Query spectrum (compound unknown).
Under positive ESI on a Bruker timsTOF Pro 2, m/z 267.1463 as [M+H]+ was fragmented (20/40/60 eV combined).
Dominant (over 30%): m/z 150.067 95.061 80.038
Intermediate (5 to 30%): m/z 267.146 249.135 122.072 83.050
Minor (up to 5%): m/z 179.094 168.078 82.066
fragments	249.135 C12H17N4O2+, 179.094 C8H11N4O+, 150.067 C7H8N3O+, 122.072 C6H8N3+, 83.050 C5H7O+, 80.038 C4H4N2+
formula	C12H18N4O3
groups	amide, alcohol, aniline nitrogen
smiles	CN(C)c1cnc(C(=O)NCC2(O)CCOC2)cn1
